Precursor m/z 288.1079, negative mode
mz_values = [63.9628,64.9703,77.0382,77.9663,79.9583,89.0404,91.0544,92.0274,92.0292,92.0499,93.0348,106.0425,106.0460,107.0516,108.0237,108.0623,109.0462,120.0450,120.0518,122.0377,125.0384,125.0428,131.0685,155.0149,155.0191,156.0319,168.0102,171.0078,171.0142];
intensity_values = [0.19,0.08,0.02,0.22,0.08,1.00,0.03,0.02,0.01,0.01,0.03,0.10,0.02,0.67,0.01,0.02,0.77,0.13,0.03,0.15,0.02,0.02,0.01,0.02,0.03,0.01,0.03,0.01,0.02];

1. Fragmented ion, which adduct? [M-H]-
2. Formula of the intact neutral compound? C13H20FNO3S
3. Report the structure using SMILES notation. N(C(CO)C(C)(C)C)S(=O)(=O)c1cccc(C)c1F
4. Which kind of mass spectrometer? Bruker timsTOF Pro 2
5. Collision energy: 60 eV
6. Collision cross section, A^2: 160.8
